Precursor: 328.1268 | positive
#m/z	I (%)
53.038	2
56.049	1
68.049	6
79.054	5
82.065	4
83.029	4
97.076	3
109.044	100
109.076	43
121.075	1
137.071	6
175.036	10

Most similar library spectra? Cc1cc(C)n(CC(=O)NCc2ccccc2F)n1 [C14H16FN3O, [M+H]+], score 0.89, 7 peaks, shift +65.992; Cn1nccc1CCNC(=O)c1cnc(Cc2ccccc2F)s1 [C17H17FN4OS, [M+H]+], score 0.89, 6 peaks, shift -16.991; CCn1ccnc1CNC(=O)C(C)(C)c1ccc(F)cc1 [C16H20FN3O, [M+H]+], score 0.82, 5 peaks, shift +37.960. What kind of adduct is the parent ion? [M+H]+. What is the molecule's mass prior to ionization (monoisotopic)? 327.1195. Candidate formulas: C15H16F3N3O2 (+0.2 ppm), C14H27Cl2NOS (+1.5 ppm), C10H14FN9O3 (-2.6 ppm), C13H21F3NO3P (-4.9 ppm), C8H13F4N9O (+4.9 ppm); 29 CHNOPSFCl formulas within 5 ppm. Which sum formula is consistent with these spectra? C15H16F3N3O2. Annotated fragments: 175.036 C8H6F3O+, 137.071 C7H9N2O+, 109.076 C6H9N2+, 79.054 C6H7+. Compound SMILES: Cc1cc(C)n(CC(=O)NCc2ccccc2OC(F)(F)F)n1. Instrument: Orbitrap ID-X. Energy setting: NCE 60%.
